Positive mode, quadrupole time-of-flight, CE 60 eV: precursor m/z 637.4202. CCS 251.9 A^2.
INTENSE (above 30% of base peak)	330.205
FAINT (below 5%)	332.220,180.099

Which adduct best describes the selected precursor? [2M+Na]+
Formula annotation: C18H29NO3
Exercise: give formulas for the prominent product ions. 330.205 C18H29NNaO3+
Structural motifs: carboxylic acid, amide, piperidine
Annotated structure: N1(C(=O)C2C(C=C(C)C)C2(C)C)CCCC(CCC(=O)O)C1
